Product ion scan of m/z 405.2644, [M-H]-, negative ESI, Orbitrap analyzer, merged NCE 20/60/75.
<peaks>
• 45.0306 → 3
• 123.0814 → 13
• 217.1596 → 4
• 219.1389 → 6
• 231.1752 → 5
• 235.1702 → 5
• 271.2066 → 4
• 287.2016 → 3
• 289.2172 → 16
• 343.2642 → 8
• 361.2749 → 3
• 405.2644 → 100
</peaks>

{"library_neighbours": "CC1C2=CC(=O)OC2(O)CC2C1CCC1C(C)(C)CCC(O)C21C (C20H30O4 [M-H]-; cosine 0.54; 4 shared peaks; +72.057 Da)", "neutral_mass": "406.2719", "formula": "C24H38O5", "fragments": "343.2642 C23H35O2-, 289.2172 C19H29O2-, 123.0814 C8H11O-", "class": "Steroids and steroid derivatives", "smiles": "C1CC(C(C)CCC(=O)O)C2(C)C(O)CC3C(C(=O)CC4CC(O)CCC43C)C12", "name": "3alpha,12alpha-Dihydroxy-7-ketocholanic acid"}
